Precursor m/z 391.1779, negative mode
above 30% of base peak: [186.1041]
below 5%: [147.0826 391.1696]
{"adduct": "[M-H]-", "candidate_formulas": "C22H24N4O3 (+0.9 ppm), C18H30ClFN2O4 (-6.7 ppm), C10H30ClN8O4P (+9.1 ppm); 91 CHNOPSFCl formulas within 10 ppm", "formula": "C22H24N4O3", "fragments": "186.1041 C11H12N3-", "rdbe": "13", "smiles": "COc1ccccc1C(C)NC(=O)C(=O)Nc1cc(C)nn1-c1ccc(C)cc1", "instrument": "Bruker timsTOF Pro 2", "collision_energy": "40 eV", "ccs": "202.6"}
